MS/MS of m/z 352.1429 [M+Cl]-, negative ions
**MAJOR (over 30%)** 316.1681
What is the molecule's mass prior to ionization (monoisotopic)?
317.1739
Which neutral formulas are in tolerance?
C17H23N3O3 (-1.4 ppm), C11H24N7O2P (+1.9 ppm), C17H26ClF2N (+4.1 ppm); 14 CHNOPSFCl formulas within 5 ppm
Formula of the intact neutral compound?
C17H23N3O3
Which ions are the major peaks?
316.1681 C17H22N3O3-
From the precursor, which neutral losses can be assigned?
ClH (hydrogen chloride) to 316.1681
Calc. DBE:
8
Give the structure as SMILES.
CNC(=O)c1cccc(NC(=O)C2(N3CCOCC3)CCC2)c1
Instrument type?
Orbitrap ID-X
CE:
NCE 20%
